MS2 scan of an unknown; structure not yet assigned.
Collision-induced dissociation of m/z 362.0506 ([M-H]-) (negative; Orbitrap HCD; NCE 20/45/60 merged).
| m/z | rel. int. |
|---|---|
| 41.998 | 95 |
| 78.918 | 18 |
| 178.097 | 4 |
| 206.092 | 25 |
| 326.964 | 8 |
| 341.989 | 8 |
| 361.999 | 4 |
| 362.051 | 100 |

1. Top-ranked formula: C16H18BrN3O2
2. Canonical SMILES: CC(C)CN1CC2=C(C1=O)C(c1ccc(Br)cc1)NC(=O)N2
